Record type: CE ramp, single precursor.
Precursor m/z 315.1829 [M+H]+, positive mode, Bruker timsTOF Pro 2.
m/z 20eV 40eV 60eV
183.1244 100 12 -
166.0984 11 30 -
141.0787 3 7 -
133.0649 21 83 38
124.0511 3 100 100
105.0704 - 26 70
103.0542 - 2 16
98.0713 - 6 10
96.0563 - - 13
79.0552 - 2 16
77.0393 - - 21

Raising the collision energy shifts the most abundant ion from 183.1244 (C8H15N4O+) to 124.0511 (C5H6N3O+).
Q: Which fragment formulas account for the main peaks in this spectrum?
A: 183.1244 C8H15N4O+; 166.0984 C8H12N3O+; 133.0649 C9H9O+; 124.0511 C5H6N3O+; 105.0704 C8H9+; 103.0542 C8H7+; 98.0713 C4H8N3+; 96.0563 C4H6N3+
Q: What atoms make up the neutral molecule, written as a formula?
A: C17H22N4O2
Q: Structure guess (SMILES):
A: CC(C)n1nc(NC(=O)NC2CCc3c(O)cccc32)cc1C
